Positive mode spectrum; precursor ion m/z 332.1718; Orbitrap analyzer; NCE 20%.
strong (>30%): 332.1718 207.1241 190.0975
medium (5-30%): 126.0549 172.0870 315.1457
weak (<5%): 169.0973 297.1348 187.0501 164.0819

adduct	[M+H]+
formula	C16H21N5O3
precursor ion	C16H22N5O3+
smiles	NC(=O)c1cccnc1N1CCN(C(=O)C2CCNC(=O)C2)CC1
